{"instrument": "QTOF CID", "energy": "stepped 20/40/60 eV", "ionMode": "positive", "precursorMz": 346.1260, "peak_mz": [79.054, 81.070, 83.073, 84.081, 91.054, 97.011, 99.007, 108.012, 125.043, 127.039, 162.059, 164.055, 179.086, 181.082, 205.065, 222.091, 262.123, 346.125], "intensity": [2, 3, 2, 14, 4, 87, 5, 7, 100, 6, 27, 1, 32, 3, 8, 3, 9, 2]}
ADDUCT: [M+H]+
NEUTRAL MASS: 345.1181
CANDIDATE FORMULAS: C14H23N3O3S2 (+1.9 ppm), C13H19F4NO5 (-3.5 ppm), C10H25ClN5O2PS (+9.3 ppm); 70 CHNOPSFCl formulas within 10 ppm
FORMULA: C14H23N3O3S2
PRECURSOR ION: C14H24N3O3S2+
DIAGNOSTIC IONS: 84.081 = tetrahydropyridinium (piperidine type)
SMILES: CCC(NC(=O)NC1CCN(S(C)(=O)=O)CC1)c1cccs1
